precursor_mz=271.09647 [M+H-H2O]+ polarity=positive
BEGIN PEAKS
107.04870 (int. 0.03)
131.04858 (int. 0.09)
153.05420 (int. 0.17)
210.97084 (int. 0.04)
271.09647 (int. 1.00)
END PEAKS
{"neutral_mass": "288.0998", "candidate_formulas": "C16H16O5 (-0.1 ppm), C10H9FN10 (+0.7 ppm), C8H18ClFN4O4 (-1.1 ppm), C10H17N4O4P (+3.5 ppm), C13H17FO6 (-4.0 ppm); 21 CHNOPSFCl formulas within 5 ppm", "formula": "C16H16O5", "diagnostic_ions": "107.04870 = hydroxybenzyl", "class": "Phenylpropanoids and polyketides > Linear 1,3-diarylpropanoids", "smiles": "COc1cc(O)cc(O)c1CCC(=O)c1ccc(O)cc1", "name": "Loureirin D", "reported_from": "Dracaena cochinchinensis", "instrument": "Orbitrap ID-X", "collision_energy": "20% (normalized)"}
